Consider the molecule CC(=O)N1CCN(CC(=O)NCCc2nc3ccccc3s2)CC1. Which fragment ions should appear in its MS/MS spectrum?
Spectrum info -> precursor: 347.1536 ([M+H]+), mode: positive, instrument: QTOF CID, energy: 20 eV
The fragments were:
major (above 30% of base peak): 141.103,347.154 | moderate (5-30%): 99.092,305.143
CCS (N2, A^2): 183.8
